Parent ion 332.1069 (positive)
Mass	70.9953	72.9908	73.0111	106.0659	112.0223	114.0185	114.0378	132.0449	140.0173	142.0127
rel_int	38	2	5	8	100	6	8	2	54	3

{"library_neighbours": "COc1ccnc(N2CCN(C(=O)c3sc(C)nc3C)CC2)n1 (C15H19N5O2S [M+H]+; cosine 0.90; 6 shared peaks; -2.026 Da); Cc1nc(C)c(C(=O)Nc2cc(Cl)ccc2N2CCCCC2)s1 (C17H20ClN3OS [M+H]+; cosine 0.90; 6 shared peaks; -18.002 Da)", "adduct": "[M+H]+", "formula": "C16H17N3O3S", "fragments": "140.0173 C6H6NOS+; 114.0378 C5H8NS+; 112.0223 C5H6NS+; 106.0659 C7H8N+", "smiles": "Cc1nc(C)c(C(=O)Nc2ccc(CN3CCOC3=O)cc2)s1", "name": "2,4-dimethyl-N-{4-[(2-oxo-1,3-oxazolidin-3-yl)methyl]phenyl}-1,3-thiazole-5-carboxamide", "instrument": "Bruker timsTOF Pro 2", "collision_energy": "60 eV", "ccs": "170.9"}
